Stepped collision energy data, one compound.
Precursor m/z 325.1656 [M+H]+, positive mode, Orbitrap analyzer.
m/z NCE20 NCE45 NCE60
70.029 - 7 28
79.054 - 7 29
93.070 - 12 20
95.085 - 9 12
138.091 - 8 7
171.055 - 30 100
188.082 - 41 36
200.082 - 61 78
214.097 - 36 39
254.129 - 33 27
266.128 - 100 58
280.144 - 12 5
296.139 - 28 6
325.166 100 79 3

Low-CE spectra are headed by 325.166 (C18H21N4O2+); high-CE spectra are headed by 171.055 (C10H7N2O+).
{"fragments": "296.139 C17H18N3O2+; 280.144 C17H18N3O+; 266.128 C16H16N3O+; 254.129 C15H16N3O+; 214.097 C12H12N3O+; 200.082 C11H10N3O+; 188.082 C10H10N3O+; 171.055 C10H7N2O+", "formula": "C18H20N4O2", "smiles": "C1CCN(c2nccc(Oc3ccccc3)n2)CC12CNC(=O)C2"}
